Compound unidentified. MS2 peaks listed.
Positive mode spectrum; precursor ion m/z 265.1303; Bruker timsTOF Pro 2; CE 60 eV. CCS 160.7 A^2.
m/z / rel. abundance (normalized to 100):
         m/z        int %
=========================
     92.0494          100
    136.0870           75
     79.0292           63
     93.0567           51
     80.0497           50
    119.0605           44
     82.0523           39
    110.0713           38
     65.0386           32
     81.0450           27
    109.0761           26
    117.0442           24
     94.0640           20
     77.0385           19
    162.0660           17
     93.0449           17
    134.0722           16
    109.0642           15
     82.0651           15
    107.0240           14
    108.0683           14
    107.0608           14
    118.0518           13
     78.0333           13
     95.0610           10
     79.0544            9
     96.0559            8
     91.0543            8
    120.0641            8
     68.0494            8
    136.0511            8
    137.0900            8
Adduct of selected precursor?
[M+H]+
What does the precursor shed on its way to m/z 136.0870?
C5H7NO3
Give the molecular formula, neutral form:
C12H16N4O3
Title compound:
1-(6-cyclopropylpyridazin-3-yl)-3-[(1,3-dioxolan-4-yl)methyl]urea
Enter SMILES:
O=C(NCC1COCO1)Nc1ccc(C2CC2)nn1
